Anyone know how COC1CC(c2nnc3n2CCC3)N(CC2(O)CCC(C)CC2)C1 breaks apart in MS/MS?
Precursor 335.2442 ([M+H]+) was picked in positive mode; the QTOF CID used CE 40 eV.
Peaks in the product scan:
(226.181,100)[C13H24NO2+]  (208.170,10)[C13H22NO+]  (194.154,7)[C12H20NO+]  (176.144,16)[C12H18N+]  (109.102,6)[C8H13+]  (100.076,8)[C5H10NO+].
Collision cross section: 184.1
